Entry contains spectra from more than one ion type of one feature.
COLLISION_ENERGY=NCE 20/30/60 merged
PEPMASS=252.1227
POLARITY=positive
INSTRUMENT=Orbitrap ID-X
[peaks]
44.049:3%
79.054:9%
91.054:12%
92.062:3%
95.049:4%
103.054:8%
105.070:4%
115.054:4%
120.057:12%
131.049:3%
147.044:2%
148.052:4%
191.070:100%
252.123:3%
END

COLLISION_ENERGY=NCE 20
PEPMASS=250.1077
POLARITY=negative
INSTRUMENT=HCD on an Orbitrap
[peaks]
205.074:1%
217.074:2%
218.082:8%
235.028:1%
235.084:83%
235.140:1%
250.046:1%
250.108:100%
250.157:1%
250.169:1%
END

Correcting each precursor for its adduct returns 251.1154 from 252.1227 as [M+H]+; 251.1150 from 250.1077 as [M-H]-.
1. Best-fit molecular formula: C13H17NO4
2. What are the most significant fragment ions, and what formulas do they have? from the [M-H]- precursor, 235.084 C12H13NO4-, 218.082 C12H12NO3-
3. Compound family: Benzenoids > Benzene and substituted derivatives > Benzoic acids and derivatives
4. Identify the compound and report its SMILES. c1(CC=C)cc(OC)c(O)c(C(=O)NCCO)c1
5. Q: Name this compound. Alibendol
